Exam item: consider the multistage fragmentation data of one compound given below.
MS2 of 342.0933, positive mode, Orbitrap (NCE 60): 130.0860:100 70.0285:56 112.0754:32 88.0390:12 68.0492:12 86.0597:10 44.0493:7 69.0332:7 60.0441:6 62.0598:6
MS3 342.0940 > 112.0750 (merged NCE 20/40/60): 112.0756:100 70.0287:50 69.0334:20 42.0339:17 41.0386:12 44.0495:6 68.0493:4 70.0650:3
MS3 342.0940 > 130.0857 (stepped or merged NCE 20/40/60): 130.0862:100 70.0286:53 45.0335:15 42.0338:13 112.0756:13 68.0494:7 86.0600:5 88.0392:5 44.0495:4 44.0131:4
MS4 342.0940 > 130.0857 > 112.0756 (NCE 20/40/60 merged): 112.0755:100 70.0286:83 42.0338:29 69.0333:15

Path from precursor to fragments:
C14H20N3O3S2+ -(C8H10N2O2S2)-> C6H10NO+
C14H20N3O3S2+ -(C8H8N2OS2)-> C6H12NO2+ -(H2O)-> C6H10NO+
adduct	[M+H]+
formula	C14H19N3O3S2
smiles	C(CCC(=O)NCCO)Sc1nc2sc(C)c(C)c2c(=O)[nH]1
